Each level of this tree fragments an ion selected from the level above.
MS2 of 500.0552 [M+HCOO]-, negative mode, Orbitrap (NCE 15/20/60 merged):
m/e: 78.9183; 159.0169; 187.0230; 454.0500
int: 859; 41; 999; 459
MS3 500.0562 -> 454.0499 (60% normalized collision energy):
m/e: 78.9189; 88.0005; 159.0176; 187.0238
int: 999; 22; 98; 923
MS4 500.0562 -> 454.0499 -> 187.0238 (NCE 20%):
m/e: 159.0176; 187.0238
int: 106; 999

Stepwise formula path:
C19H18BrF3N5O3- -(CH2O2)-> C18H16BrF3N5O- -(C12H14BrNO)-> C6H2F3N4-
1. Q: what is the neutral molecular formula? C18H17BrF3N5O
2. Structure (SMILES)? FC(F)(F)c1nnc2ccc(NCC3(c4cccc(Br)c4)CCOCC3)nn12
